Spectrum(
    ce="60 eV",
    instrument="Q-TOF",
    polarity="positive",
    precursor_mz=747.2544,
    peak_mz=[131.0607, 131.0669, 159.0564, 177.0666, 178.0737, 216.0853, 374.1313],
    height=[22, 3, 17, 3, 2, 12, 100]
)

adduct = [2M+H]+
formula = C19H17F2N3O3
fragments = 374.1313 C19H18F2N3O3+; 131.0607 C8H7N2+
smiles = O=C(O)CCN(Cc1cccc(F)c1F)C(=O)Cc1c[nH]c2ncccc12
